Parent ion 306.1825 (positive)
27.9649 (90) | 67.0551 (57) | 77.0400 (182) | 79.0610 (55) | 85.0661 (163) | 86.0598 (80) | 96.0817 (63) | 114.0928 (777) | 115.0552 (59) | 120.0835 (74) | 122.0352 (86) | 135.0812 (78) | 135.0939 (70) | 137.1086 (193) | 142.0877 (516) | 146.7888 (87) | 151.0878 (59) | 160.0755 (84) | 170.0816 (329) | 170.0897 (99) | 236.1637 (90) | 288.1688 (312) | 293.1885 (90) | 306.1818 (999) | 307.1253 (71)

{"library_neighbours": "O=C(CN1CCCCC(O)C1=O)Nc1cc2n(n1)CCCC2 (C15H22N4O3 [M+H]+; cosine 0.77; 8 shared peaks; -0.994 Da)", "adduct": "[M+H]+", "candidate_formulas": "C13H24FN3O4 (+0.5 ppm), C14H20FN7 (-3.9 ppm), C16H23N3O3 (+4.2 ppm), C13H24F5NO (-8.5 ppm), C16H26ClF2N (+10.0 ppm); 18 CHNOPSFCl formulas within 10 ppm", "formula": "C16H23N3O3", "smiles": "O=C(CN1CCCCC(O)C1=O)NCc1ccc(C)c(C)n1", "instrument": "Bruker timsTOF Pro 2", "collision_energy": "stepped 20/40/60 eV", "ccs": "232.9"}
